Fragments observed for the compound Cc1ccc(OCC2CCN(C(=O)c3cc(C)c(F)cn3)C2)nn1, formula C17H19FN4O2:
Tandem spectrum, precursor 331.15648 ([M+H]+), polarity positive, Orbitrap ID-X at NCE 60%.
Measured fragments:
<peaks>
pico m/z 67.05386, int. 3 "C5H7+";
pico m/z 110.03976, int. 5 "C6H5FN+";
pico m/z 111.05498, int. 7 "C5H7N2O+";
pico m/z 128.05032, int. 100;
pico m/z 138.03485, int. 4 "C7H5FNO+";
pico m/z 149.10725, int. 2 "C9H13N2+";
pico m/z 156.04530, int. 30;
pico m/z 167.06148, int. 2 "C8H8FN2O+"
</peaks>
